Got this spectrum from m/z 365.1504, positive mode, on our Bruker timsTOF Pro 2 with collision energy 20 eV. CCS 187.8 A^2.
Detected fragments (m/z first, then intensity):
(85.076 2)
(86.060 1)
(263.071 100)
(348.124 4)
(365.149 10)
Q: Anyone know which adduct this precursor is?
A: [M+H]+
Q: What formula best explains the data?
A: C21H20N2O4
Q: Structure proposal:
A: Cc1c(-c2ccccc2)oc2c(C(=O)NCCCC(N)=O)cccc2c1=O
